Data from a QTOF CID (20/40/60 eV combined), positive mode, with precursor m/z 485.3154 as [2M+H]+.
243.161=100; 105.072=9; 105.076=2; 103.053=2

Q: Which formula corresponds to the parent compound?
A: C14H18N4
Q: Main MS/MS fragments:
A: 243.161 C14H19N4+; 105.072 C8H9+
Q: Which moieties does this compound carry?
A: benzene ring
Q: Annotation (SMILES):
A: Cc1cccc(CNc2nnc3n2CCCC3)c1
